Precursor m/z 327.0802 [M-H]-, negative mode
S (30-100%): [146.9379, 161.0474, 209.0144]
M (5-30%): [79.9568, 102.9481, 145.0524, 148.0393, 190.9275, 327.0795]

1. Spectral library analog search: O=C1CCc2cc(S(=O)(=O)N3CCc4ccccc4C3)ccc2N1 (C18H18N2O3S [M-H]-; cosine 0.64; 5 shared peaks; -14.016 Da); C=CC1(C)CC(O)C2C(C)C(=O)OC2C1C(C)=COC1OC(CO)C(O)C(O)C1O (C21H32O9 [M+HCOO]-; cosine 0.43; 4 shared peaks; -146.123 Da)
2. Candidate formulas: C9H17F5N2O3S (-1.6 ppm), C17H16N2O3S (-2.1 ppm), C15H10F2N6O (-2.9 ppm); 42 CHNOPSFCl formulas within 5 ppm
3. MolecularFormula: C17H16N2O3S
4. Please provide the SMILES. O=C1CCc2cc(S(=O)(=O)N3CCc4ccccc43)ccc2N1
5. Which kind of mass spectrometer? Orbitrap ID-X
6. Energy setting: NCE 30
